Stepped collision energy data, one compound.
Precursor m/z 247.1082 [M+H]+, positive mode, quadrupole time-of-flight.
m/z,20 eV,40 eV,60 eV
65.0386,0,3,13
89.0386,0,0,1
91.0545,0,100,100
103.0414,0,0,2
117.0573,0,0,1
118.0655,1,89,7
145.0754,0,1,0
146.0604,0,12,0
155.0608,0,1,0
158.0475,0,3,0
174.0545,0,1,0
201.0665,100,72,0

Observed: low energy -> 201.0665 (C11H9N2O2+) base peak; high energy -> 91.0545 (C7H7+) base peak.
Question: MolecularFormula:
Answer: C13H14N2O3
Question: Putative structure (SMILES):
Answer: CCOC(=O)c1nn(-c2ccc(C)cc2)cc1O
Question: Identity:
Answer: ethyl 4-hydroxy-1-(4-methylphenyl)-1H-pyrazole-3-carboxylate
